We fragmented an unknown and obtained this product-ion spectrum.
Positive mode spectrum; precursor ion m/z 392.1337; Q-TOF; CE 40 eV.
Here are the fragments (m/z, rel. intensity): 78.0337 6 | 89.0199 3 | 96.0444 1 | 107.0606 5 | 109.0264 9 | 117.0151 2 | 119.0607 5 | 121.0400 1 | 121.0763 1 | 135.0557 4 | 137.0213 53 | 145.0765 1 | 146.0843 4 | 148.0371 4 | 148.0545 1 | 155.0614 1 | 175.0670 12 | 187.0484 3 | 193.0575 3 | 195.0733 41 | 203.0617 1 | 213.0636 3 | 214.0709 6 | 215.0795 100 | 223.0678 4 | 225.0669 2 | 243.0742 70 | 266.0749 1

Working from [M+H]+: M = 392.1337 - 1.0073 = 391.1264 Da.
Of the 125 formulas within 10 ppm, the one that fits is C18H16F3N5O2 (+2.1 ppm, RDBE 12).
Given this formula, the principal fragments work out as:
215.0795 C10H10F3N2+, loss of C8H7N3O2
213.0636 C10H8F3N2+, loss of C8H9N3O2
195.0733 C10H9F2N2+, loss of C8H8FN3O2
175.0670 C10H8FN2+, loss of C8H9F2N3O2
119.0607 C7H7N2+, loss of C11H10F3N3O2
109.0264 C4H4F3+, loss of C14H13N5O2
107.0606 C6H7N2+, loss of C12H10F3N3O2
89.0199 C4H3F2+, loss of C14H14FN5O2
78.0337 C5H4N+, loss of C13H13F3N4O2
Explained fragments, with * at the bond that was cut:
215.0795 *C1(C(F)(F)F)CCN(c2ccccn2)C1
213.0636 *C1(C(F)(F)F)CCN(c2ccccn2)C1
78.0337 *c1ccccn1
Record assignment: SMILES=COc1ncccc1-c1noc(C2(C(F)(F)F)CCN(c3ccccn3)C2)n1; formula=C18H16F3N5O2
